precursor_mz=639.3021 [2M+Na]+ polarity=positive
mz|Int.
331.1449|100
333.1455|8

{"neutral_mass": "308.1558", "formula": "C16H24N2O2S", "fragments": "331.1449 C16H24N2NaO2S+", "instrument": "Bruker timsTOF Pro 2", "collision_energy": "60 eV", "ccs": "256.2"}
